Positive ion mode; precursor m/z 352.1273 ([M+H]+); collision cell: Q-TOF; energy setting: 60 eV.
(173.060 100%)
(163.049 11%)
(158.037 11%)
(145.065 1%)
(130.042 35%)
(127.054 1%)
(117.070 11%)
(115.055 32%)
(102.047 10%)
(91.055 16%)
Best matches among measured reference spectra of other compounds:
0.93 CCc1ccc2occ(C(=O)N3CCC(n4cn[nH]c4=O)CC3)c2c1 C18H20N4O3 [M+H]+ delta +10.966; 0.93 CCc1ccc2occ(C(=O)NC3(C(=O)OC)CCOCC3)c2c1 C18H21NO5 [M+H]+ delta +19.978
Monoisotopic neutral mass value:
351.1195
Which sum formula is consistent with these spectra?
C17H16F3N3O2
Structural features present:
amide; benzene ring; furan; imidazole; trifluoromethyl
Connectivity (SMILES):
CCc1ccc2occ(C(=O)NCc3nccn3CC(F)(F)F)c2c1
Putative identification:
5-ethyl-N-{[1-(2,2,2-trifluoroethyl)-1H-imidazol-2-yl]methyl}-1-benzofuran-3-carboxamide
